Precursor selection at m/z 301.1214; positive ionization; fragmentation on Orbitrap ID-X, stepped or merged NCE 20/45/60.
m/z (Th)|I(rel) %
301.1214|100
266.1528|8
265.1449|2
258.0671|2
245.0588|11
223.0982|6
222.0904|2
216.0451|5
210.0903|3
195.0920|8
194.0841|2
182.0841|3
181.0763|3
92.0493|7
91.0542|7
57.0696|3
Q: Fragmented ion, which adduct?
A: [M+H]+
Q: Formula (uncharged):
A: C16H17ClN4
Q: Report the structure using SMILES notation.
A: CCCCc1ccc(-n2nc3cc(N)c(Cl)cc3n2)cc1
